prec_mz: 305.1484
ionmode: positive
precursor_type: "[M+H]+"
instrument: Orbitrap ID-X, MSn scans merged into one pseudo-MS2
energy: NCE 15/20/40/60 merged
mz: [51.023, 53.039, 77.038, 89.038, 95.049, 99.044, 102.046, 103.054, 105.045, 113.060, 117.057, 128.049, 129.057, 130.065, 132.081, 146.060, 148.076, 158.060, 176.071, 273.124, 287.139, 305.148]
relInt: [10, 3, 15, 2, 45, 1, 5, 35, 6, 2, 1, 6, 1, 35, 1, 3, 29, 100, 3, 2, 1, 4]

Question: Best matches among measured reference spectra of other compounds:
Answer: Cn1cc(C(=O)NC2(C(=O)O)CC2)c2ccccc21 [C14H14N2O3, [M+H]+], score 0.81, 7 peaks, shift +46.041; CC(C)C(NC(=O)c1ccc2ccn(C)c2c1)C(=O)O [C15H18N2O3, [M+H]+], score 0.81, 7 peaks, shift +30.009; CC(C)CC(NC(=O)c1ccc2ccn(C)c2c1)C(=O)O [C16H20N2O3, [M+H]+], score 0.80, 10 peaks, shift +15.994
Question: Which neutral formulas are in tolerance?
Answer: C11H20F4N2O3 (+0.4 ppm), C10H21N6O3P (-0.5 ppm), C13H24ClF3O2 (-1.9 ppm), C16H20N2O4 (-3.9 ppm), C14H19F3N2O2 (+4.1 ppm); 15 CHNOPSFCl formulas within 5 ppm
Question: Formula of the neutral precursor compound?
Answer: C16H20N2O4
Question: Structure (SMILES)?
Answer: c1(C(=O)NC(C)(COC)CC(=O)O)cccc2c1ccn2C
